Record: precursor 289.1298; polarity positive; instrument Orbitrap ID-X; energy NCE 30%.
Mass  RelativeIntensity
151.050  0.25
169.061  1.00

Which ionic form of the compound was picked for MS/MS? [M+H]+. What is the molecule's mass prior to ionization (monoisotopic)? 288.1222. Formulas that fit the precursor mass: C14H16N4O3 (+1.0 ppm), C14H24O2S2 (+2.6 ppm), C8H17N8O2P (+4.6 ppm); 15 CHNOPSFCl formulas within 5 ppm. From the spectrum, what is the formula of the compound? C14H16N4O3. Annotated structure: c1(OC)ncccc1N(C)C(=O)c1cc2n(n1)CCCO2.
